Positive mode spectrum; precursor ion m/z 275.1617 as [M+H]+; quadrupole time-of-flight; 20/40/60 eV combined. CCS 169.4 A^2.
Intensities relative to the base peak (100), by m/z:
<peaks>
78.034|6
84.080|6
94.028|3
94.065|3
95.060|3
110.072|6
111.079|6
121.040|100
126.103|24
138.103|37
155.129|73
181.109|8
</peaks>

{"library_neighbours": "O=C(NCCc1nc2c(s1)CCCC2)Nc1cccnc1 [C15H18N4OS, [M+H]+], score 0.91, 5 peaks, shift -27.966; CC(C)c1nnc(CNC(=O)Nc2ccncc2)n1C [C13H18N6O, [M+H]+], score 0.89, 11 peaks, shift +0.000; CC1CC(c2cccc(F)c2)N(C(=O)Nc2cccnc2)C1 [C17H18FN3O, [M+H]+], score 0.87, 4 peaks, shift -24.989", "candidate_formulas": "C13H18N6O (+0.8 ppm), C12H22F4O2 (-4.3 ppm), C11H23N4O2P (-5.2 ppm), C12H23ClN4O (-5.9 ppm); 14 CHNOPSFCl formulas within 10 ppm", "formula": "C13H18N6O", "fragments": "155.129 C7H15N4+, 138.103 C7H12N3+, 121.040 C6H5N2O+", "smiles": "CC(C)c1nnc(CNC(=O)Nc2cccnc2)n1C"}
